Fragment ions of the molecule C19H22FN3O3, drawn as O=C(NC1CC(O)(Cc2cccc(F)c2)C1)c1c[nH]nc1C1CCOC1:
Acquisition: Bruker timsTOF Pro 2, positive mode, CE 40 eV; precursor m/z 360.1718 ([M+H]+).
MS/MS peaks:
S 30-100%: m/z 119.0610 / 137.0718 / 147.0561
M 5-30%: m/z 92.0503 / 135.0565 / 146.0534 / 161.0770 / 165.0664
